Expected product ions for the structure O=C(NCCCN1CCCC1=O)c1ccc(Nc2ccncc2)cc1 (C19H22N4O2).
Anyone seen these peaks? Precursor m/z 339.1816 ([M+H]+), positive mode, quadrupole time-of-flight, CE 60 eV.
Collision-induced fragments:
79.0419,5 C5H5N+;106.0658,3 C7H8N+;115.0547,34;116.0497,3 C8H6N+;140.0499,3 C10H6N+;141.0576,5 C10H7N+;142.0656,21 C10H8N+;167.0611,4 C11H7N2+;168.0692,72 C11H8N2+;169.0768,100 C11H9N2+;170.0845,77 C11H10N2+;184.1008,17 C12H12N2+;196.0877,6 C12H10N3+;197.0721,53 C12H9N2O+;197.1080,5 C13H13N2+;214.0988,10 C12H12N3O+;240.1143,3 C14H14N3O+;252.1142,2 C15H14N3O+;254.1300,4 C15H16N3O+
Collision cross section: 196.5
